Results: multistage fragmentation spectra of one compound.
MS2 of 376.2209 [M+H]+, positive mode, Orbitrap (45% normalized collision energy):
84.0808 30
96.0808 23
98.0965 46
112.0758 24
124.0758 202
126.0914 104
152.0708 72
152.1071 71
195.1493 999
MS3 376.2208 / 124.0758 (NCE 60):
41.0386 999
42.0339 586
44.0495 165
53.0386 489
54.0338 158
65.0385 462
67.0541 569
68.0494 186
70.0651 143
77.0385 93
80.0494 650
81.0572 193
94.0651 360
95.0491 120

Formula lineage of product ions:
C18H29F3N3O2+, minus C11H19F3N2O gives C7H10NO+
What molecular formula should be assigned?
C18H28F3N3O2
Predicted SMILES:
O=C(NCC1CC1)C1CCCN(CC(=O)N2CCCC(C(F)(F)F)C2)C1
